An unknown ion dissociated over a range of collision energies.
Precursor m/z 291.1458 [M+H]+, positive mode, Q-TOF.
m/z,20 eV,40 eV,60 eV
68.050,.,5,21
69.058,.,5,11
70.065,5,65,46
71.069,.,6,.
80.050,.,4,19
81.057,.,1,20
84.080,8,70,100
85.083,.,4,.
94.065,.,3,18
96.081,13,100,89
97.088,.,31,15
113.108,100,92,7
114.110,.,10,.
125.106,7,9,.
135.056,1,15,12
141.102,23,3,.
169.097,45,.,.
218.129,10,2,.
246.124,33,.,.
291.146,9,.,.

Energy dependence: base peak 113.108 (C6H13N2+) at low CE -> 84.080 (C5H10N+) at high CE.
{"fragments": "246.124 C13H16N3O2+; 218.129 C12H16N3O+; 141.102 C7H13N2O+; 135.056 C7H7N2O+; 113.108 C6H13N2+; 96.081 C6H10N+; 94.065 C6H8N+; 84.080 C5H10N+", "formula": "C14H18N4O3", "smiles": "Cc1ccc(-c2noc(CN3CCCCC(N)C3=O)n2)o1"}
